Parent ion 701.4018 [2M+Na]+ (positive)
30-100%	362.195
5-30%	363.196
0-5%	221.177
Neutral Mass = 339.2059
Formula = C19H25N5O
Groups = tertiary amine; nitrile; benzene ring; piperidine
Smiles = Cc1nc(C)n(CC2CCCN(CCOc3ccccc3C#N)C2)n1
Instrument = Bruker timsTOF Pro 2
Collision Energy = stepped 20/40/60 eV
Ccs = 269.7
